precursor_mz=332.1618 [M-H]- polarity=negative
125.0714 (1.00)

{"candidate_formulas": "C17H23N3O4 (+0.7 ppm), C15H25F2N3OS (+1.3 ppm), C15H28FN3S2 (-5.4 ppm); 32 CHNOPSFCl formulas within 10 ppm", "formula": "C17H23N3O4", "groups": "amide, benzene ring", "smiles": "CCOc1ccc(-c2nonc2NC(=O)CC(C)C)cc1OCC", "instrument": "Bruker timsTOF Pro 2", "collision_energy": "40 eV", "ccs": "183.1"}
